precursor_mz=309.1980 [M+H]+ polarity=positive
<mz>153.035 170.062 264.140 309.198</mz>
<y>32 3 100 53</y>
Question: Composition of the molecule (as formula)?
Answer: C17H25FN2O2
Question: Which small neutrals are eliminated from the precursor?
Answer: C2H7N (dimethylamine or ethylamine) to 264.140
Question: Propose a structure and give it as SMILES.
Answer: COc1ccc(C(=O)NCC2(N(C)C)CCCCC2)cc1F
Question: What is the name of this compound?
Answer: N-{[1-(dimethylamino)cyclohexyl]methyl}-3-fluoro-4-methoxybenzamide
Question: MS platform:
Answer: Bruker timsTOF Pro 2
Question: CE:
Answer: 20 eV
Question: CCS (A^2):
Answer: 176.0
